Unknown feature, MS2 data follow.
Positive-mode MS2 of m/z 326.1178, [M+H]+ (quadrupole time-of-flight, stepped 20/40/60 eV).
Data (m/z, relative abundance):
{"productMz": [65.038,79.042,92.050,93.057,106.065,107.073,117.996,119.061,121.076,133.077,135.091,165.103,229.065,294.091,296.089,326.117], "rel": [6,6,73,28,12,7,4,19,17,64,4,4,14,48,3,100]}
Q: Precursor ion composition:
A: C14H20N3O4S+
Q: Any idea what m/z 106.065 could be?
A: C7H8N+
Q: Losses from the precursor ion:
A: CH4O (methanol) to 294.091
Q: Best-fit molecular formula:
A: C14H19N3O4S
Q: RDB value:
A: 7
Q: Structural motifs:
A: methoxy; sulfonamide; pyridine
Q: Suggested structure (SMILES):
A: COCCN(Cc1ccccn1)S(=O)(=O)c1c(C)noc1C
Q: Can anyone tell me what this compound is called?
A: N-(2-methoxyethyl)-3,5-dimethyl-N-[(pyridin-2-yl)methyl]-1,2-oxazole-4-sulfonamide
